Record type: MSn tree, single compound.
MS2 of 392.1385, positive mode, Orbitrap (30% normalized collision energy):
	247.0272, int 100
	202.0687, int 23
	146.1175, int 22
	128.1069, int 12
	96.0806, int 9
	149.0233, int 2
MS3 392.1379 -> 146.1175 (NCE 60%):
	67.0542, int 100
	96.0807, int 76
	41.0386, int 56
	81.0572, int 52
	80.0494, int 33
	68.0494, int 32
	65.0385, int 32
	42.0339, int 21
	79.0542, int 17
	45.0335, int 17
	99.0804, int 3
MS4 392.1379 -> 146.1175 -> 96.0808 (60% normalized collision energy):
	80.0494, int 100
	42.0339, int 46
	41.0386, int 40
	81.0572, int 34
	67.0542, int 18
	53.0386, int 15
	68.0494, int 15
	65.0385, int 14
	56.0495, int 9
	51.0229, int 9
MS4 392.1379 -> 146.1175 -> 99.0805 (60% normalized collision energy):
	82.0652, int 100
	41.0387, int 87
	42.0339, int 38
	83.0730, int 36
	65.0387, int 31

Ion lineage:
C19H23ClN3O4+ -(C12H7ClN2O2)-> C7H16NO2+ -(CH6O2)-> C6H10N+
C19H23ClN3O4+ -(C12H7ClN2O2)-> C7H16NO2+ -(CH5NO)-> C6H11O+
{"adduct": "[M+H]+", "formula": "C19H22ClN3O4", "smiles": "COCC1(O)CCN(C(=O)Nc2ccnc(Oc3ccccc3Cl)c2)CC1"}
